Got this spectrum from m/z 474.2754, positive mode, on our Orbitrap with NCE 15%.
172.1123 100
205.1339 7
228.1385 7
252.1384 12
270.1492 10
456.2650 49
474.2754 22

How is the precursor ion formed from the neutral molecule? [M+H]+. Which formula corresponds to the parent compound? C29H35N3O3. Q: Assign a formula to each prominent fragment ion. 456.2650 C29H34N3O2+, 252.1384 C17H18NO+, 172.1123 C12H14N+. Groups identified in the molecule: amide, lactam, benzene ring, indole. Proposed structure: CCc1cccc2c3c([nH]c12)C(CC)(CC(=O)NCC1CC(=O)N(Cc2ccccc2)C1)OCC3.
